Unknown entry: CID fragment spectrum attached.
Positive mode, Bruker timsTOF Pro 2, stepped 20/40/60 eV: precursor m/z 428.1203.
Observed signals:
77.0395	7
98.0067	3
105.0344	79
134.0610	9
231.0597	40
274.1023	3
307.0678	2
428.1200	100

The [M+H]+ assignment implies a neutral mass of 428.1203 - 1.0073 = 427.1130 Da.
232 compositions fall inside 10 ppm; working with C22H22ClN3O2S (+2.1 ppm; RDBE 13).
So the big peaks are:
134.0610 C8H8NO+, loss of C14H15ClN2OS
105.0344 C7H5O+, loss of C15H18ClN3OS; benzoyl
98.0067 C4H4NS+, loss of C18H19ClN2O2
77.0395 C6H5+, loss of C16H18ClN3O2S; phenyl
Fragmentation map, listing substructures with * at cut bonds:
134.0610 *CNC(=O)c1ccccc1
105.0344 *C(=O)c1ccccc1
77.0395 *c1ccccc1
Structure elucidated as O=C(NCc1nc(CN2CCOC(c3cccc(Cl)c3)C2)cs1)c1ccccc1; its formula is C22H22ClN3O2S.
Isomeric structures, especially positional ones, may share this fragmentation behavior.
